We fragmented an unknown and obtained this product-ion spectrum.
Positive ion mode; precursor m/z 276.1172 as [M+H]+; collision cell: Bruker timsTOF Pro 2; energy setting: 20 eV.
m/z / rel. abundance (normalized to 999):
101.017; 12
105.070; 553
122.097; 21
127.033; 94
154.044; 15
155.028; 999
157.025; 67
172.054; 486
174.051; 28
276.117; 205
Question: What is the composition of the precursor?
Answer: C14H18N3OS+
Question: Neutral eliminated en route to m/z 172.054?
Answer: C8H8
Question: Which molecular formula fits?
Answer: C14H17N3OS
Question: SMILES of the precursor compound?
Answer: CC(Sc1ncc[nH]1)C(=O)NC(C)c1ccccc1
